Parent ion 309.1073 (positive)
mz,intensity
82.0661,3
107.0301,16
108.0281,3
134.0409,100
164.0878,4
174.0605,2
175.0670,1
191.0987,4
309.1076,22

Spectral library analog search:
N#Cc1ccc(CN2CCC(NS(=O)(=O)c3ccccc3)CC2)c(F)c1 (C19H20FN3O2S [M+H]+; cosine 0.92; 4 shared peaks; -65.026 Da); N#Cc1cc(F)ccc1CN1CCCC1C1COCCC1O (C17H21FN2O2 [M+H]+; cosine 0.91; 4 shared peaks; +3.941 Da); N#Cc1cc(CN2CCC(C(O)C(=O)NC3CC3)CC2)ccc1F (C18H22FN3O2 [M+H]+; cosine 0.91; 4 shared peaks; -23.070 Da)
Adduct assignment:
[M+H]+
Based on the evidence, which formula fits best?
C15H17FN2O2S
Assign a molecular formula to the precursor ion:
C15H18FN2O2S+
What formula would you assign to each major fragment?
191.0987 C11H12FN2+, 164.0878 C10H11FN+, 134.0409 C8H5FN+, 107.0301 C7H4F+
Structural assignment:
N#Cc1cc(F)ccc1CN(C1CC1)C1CCS(=O)(=O)C1
Instrument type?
Bruker timsTOF Pro 2
CE:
stepped 20/40/60 eV
Collision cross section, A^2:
164.6
